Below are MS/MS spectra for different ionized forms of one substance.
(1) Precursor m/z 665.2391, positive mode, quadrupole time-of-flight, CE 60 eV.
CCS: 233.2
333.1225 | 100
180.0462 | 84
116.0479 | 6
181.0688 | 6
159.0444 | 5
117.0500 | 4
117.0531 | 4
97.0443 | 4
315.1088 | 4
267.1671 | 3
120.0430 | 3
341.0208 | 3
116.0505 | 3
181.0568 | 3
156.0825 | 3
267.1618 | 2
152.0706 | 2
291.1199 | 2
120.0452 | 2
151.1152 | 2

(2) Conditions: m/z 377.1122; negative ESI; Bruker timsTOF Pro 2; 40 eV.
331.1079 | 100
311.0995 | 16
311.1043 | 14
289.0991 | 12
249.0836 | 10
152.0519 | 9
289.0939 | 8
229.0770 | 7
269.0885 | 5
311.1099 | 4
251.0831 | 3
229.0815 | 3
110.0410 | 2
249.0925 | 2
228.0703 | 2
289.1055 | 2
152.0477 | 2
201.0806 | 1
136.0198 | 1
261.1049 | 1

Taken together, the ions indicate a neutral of 332.1159 from 665.2391 as [2M+H]+; 332.1140 from 377.1122 as [M+HCOO]-.
Question: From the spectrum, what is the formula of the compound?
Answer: C15H16F4N2O2
Question: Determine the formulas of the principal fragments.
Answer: from the [M+HCOO]- precursor, 331.1079 C15H15F4N2O2-; 311.0995 C15H14F3N2O2-; 152.0519 C8H7FNO-
Question: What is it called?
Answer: N-{4-fluoro-3-[3-(trifluoromethyl)piperidine-1-carbonyl]phenyl}acetamide
Question: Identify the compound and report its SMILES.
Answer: CC(=O)Nc1ccc(F)c(C(=O)N2CCCC(C(F)(F)F)C2)c1
